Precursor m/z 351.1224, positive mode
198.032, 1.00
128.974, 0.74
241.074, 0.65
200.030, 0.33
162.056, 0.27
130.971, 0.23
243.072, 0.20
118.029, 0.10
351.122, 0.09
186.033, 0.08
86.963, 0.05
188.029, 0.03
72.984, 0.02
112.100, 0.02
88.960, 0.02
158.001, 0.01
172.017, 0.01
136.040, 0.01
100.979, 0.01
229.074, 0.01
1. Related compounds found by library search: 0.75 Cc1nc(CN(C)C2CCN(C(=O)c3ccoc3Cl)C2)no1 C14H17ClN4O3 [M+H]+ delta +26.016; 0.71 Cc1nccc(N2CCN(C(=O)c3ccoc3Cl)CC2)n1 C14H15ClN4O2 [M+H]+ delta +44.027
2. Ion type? [M+H]+
3. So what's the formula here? C16H19ClN4O3
4. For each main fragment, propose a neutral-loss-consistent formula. 241.074 C11H14ClN2O2+; 198.032 C9H9ClNO2+; 162.056 C9H8NO2+; 128.974 C5H2ClO2+; 118.029 C7H4NO+
5. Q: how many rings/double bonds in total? 9
6. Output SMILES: O=C(c1ccoc1Cl)N1CCCN(Cc2noc(C3CC3)n2)CC1
7. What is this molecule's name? 1-(2-chlorofuran-3-carbonyl)-4-[(5-cyclopropyl-1,2,4-oxadiazol-3-yl)methyl]-1,4-diazepane
8. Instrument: Bruker timsTOF Pro 2
9. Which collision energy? stepped 20/40/60 eV
10. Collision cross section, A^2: 177.7
